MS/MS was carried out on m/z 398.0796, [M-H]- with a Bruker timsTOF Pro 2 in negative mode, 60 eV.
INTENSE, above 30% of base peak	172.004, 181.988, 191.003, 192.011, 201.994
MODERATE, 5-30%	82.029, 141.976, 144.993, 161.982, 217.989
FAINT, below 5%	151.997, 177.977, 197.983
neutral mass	399.0864
candidate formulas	C17H16F3N3O3S (+1.1 ppm), C12H11F6N7O2 (-2.4 ppm), C15H24F2NO3PS2 (-8.7 ppm); 192 CHNOPSFCl formulas within 10 ppm
formula	C17H16F3N3O3S
fragments	217.989 C8H3F3NOS-, 201.994 C8H3F3NS-, 181.988 C8H2F2NS-, 151.997 C7H3FNS-, 82.029 C4H4NO-
smiles	Cc1cc(CN(C)C(=O)CC2Sc3ccc(C(F)(F)F)cc3NC2=O)no1
